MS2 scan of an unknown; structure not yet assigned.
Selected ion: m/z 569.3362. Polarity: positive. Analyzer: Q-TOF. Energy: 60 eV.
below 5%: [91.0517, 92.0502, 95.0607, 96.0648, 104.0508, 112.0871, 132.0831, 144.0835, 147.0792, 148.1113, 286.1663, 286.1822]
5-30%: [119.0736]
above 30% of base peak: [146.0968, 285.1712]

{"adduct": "[2M+H]+", "formula": "C16H20N4O", "groups": "amide, pyridine, pyrazole", "smiles": "n1cc(CCNC(=O)C2(c3cccnc3)CCCC2)c[nH]1", "name": "N-[2-(1H-pyrazol-4-yl)ethyl]-1-(pyridin-3-yl)cyclopentane-1-carboxamide"}
